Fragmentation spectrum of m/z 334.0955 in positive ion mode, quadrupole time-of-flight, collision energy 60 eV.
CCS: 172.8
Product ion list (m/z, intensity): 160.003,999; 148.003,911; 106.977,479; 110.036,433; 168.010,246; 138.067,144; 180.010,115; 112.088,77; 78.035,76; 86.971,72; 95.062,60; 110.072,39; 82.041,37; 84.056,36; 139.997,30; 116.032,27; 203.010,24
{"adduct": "[M+H]+", "formula": "C12H14F3N5OS", "smiles": "CCn1cc(NC(=O)NCCc2nc(C(F)(F)F)cs2)cn1", "name": "3-(1-ethyl-1H-pyrazol-4-yl)-1-{2-[4-(trifluoromethyl)-1,3-thiazol-2-yl]ethyl}urea"}
